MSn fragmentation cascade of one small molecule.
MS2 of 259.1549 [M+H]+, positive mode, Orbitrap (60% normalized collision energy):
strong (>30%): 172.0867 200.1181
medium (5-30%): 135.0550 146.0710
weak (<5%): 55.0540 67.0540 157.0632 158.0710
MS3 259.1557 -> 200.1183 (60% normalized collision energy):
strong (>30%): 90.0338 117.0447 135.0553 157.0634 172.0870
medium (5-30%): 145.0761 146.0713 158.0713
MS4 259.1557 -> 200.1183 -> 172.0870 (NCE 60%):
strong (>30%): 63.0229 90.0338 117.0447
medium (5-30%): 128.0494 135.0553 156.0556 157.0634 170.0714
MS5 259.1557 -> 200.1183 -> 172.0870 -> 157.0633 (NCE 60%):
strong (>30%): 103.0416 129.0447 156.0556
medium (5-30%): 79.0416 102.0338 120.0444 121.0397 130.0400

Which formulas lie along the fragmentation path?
C14H19N4O+ -(C2H5NO)-> C12H14N3+ -(C2H4)-> C10H10N3+ -(CH3)-> C9H7N3+
formula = C14H18N4O
smiles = CNC(=O)C1CCCCN1c1ccc(C#N)c(C)n1
